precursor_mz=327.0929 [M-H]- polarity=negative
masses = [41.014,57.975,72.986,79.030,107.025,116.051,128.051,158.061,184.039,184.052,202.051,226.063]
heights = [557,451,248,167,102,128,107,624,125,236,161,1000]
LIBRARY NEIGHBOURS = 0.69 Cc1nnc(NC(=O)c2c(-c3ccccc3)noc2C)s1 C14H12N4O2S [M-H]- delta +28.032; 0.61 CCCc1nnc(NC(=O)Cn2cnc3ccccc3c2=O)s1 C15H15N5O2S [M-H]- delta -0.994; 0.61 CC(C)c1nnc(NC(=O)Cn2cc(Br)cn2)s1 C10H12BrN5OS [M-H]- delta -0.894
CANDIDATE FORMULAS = C8H18ClFN8OS (+1.5 ppm), C14H10F2N8 (+1.6 ppm), C11H11F3N8O (-1.9 ppm), C16H16N4O2S (+2.4 ppm), C15H21ClN2O2S (-3.2 ppm); 33 CHNOPSFCl formulas within 5 ppm
FORMULA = C16H16N4O2S
FRAGMENTS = 158.061 C10H8NO-, 128.051 C9H6N-, 116.051 C8H6N-, 107.025 C5H3N2O-, 79.030 C4H3N2-
NAME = 5-methyl-3-phenyl-N-[5-(propan-2-yl)-1,3,4-thiadiazol-2-yl]-1,2-oxazole-4-carboxamide
SMILES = Cc1onc(-c2ccccc2)c1C(=O)Nc1nnc(C(C)C)s1
INSTRUMENT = Orbitrap ID-X
COLLISION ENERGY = NCE 60%
